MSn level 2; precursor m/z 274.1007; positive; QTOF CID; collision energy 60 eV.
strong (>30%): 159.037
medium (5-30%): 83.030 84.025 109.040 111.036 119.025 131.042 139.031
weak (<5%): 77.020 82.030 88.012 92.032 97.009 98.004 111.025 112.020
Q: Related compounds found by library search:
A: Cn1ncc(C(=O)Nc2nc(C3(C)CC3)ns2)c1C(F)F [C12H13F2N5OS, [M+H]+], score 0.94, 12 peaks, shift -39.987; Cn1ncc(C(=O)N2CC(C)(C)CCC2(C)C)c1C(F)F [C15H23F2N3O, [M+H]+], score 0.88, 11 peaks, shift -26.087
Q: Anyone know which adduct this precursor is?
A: [M+H]+
Q: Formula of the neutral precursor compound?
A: C11H13F2N3O3
Q: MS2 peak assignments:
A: 159.037 C6H5F2N2O+; 139.031 C6H4FN2O+; 131.042 C5H5F2N2+; 119.025 C6H3N2O+; 109.040 C5H5N2O+
Q: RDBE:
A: 6
Q: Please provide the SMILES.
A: Cn1ncc(C(=O)NCC2(C(=O)O)CC2)c1C(F)F
